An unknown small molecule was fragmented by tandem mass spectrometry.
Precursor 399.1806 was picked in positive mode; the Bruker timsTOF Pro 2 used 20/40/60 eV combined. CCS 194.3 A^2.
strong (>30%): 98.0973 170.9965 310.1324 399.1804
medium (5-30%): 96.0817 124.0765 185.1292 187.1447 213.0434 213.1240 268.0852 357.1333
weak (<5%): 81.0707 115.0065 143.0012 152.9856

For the [M+H]+ case the neutral comes to 399.1806 - 1.0073 = 398.1733 Da.
Formula: C18H27ClN4O4, +3.1 ppm, RDBE 7 (one of 108 candidates at 10 ppm).
The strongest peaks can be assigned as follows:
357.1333 C15H22ClN4O4+, loss of propene (C3H6)
310.1324 C15H21ClN3O2+, loss of C3H7NO2
213.0434 C9H10ClN2O2+, loss of C9H18N2O2
187.1447 C9H19N2O2+, loss of C9H9ClN2O2
185.1292 C9H17N2O2+, loss of C9H11ClN2O2
170.9965 C6H4ClN2O2+, loss of C12H24N2O2
124.0765 C7H10NO+, loss of C11H18ClN3O3
98.0973 C6H12N+, loss of C12H16ClN3O4
96.0817 C6H10N+, loss of C12H18ClN3O4
Product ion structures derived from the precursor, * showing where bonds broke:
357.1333 *Oc1ncc(Cl)cc1NC(=O)N1CCCC(N(C)CC(=O)O)CC1
310.1324 *C1CCCN(C(=O)Nc2cc(Cl)cnc2OC(C)C)CC1
213.0434 *C(=O)Nc1cc(Cl)cnc1OC(C)C
187.1447 *N1CCCC(N(C)CC(=O)O)CC1
Spectrum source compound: CC(C)Oc1ncc(Cl)cc1NC(=O)N1CCCC(N(C)CC(=O)O)CC1, C18H27ClN4O4.
